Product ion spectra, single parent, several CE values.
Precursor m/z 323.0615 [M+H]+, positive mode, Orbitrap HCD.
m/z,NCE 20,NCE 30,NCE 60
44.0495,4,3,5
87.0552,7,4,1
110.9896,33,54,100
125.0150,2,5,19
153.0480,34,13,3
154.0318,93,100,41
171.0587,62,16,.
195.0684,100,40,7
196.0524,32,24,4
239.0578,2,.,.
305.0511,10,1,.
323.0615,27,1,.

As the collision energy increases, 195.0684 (C10H12ClN2+) gives way to 110.9896 (C5H3OS+) as the dominant ion.
{"formula": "C15H15ClN2O2S", "smiles": "O=C(Cc1ccc(Cl)cc1)NCCNC(=O)c1cccs1"}
